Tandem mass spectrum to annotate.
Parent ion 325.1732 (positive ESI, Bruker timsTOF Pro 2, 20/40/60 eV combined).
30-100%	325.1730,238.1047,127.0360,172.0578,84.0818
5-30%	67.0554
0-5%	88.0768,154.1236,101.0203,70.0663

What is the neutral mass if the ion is [M+H]+? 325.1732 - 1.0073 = 324.1659 Da.
Elemental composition C17H22F2N2O2 (+3.1 ppm, RDBE 7), picked from 31 formulas within 10 ppm.
Fragments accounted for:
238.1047 C13H14F2NO+, loss of C4H9NO
172.0578 C8H8F2NO+, loss of C9H15NO
154.1236 C9H16NO+, loss of C8H7F2NO
127.0360 C7H5F2+, loss of C10H18N2O2
88.0768 C4H10NO+, loss of C13H13F2NO
84.0818 C5H10N+, loss of C12H13F2NO2
67.0554 C5H7+, loss of C12H16F2N2O2
Record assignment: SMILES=O=C(Cc1ccc(F)c(F)c1)NC1CCCC1N1CCC(O)C1; formula=C17H22F2N2O2
